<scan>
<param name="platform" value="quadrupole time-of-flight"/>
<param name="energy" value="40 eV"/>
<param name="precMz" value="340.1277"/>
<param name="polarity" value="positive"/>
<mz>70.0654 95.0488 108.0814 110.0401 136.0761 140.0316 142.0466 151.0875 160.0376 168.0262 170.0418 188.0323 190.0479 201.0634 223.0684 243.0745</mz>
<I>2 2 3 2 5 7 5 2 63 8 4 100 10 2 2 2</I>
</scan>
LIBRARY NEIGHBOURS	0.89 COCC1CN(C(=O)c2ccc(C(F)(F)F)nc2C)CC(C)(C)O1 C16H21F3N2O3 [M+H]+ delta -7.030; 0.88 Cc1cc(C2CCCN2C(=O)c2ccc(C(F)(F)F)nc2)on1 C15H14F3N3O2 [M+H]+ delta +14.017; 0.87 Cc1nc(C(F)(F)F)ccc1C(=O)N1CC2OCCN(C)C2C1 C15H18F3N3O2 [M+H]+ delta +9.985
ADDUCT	[M+H]+
FORMULA	C16H16F3N3O2
FRAGMENTS	190.0479 C8H7F3NO+; 188.0323 C8H5F3NO+; 160.0376 C7H5F3N+; 142.0466 C7H6F2N+; 136.0761 C8H10NO+
SMILES	c1(C2CCCN2C(=O)c2ccc(C(F)(F)F)nc2C)cc(C)no1
